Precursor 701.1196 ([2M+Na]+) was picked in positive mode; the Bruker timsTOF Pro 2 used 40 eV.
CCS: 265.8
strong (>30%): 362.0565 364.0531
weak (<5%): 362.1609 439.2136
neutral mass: 339.0654
formula: C14H15Cl2N5O
